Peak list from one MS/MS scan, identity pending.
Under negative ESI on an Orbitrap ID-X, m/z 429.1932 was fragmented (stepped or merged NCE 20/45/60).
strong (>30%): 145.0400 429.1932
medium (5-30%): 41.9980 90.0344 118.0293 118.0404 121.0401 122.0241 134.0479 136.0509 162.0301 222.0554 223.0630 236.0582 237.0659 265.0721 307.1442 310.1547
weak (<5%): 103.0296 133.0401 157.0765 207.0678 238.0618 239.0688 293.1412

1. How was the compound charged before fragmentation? [M-H]-
2. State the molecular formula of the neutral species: C25H26N4O3
3. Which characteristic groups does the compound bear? amide, lactam, aniline nitrogen, benzene ring, pyridine
4. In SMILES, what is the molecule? C(CC)CCOc1ccc(C2Nc3ccccc3C(=O)N2NC(=O)c2ccncc2)cc1
